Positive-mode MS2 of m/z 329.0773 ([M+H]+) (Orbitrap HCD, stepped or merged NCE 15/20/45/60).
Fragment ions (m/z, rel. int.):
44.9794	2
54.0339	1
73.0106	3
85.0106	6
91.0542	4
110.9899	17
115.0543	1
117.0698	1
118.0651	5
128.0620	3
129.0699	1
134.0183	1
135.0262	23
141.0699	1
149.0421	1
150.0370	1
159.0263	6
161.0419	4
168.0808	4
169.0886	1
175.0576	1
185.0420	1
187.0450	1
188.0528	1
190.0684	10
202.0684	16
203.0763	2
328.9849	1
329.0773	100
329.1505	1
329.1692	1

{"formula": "C17H16N2OS2", "smiles": "Cc1ccccc1-c1nc(C)c(CNC(=O)c2ccsc2)s1"}
